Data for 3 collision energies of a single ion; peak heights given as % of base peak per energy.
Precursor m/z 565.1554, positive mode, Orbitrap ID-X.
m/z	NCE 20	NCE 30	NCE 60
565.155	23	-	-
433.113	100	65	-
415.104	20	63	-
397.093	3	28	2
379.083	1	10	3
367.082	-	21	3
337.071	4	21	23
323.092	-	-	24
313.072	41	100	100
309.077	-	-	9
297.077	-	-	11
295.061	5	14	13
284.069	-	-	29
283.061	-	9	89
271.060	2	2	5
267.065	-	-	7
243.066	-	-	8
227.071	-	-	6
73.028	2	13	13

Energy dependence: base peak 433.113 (C21H21O10+) at low CE -> 313.072 (C17H13O6+) at high CE.
Determine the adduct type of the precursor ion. [M+H]+
Anyone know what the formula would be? C26H28O14
Structure, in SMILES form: O=c1c(-c2ccc(O)cc2)coc2c(C3OC(CO)C(O)C(OC4OCC(O)C(O)C4O)C3O)c(O)cc(O)c12
